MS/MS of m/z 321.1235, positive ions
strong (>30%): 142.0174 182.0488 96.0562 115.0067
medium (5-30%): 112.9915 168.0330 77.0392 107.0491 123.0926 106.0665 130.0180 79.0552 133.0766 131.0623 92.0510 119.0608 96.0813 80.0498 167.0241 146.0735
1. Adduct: [M+H]+
2. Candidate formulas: C14H17ClN6O (+3.1 ppm), C13H21ClN2O5 (+7.3 ppm), C11H21ClN6OS (-7.4 ppm), C13H24ClF3OS (-8.2 ppm); 59 CHNOPSFCl formulas within 10 ppm
3. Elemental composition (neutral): C14H17ClN6O
4. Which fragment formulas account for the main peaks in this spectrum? 182.0488 C8H9ClN3+, 142.0174 C5H5ClN3+, 96.0562 C4H6N3+
5. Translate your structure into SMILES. CC(=O)Nc1c[nH]nc1C1CCCN(c2ncc(Cl)cn2)C1
6. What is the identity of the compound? N-{3-[1-(5-chloropyrimidin-2-yl)piperidin-3-yl]-1H-pyrazol-4-yl}acetamide
7. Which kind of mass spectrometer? Bruker timsTOF Pro 2
8. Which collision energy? 60 eV
9. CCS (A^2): 166.4
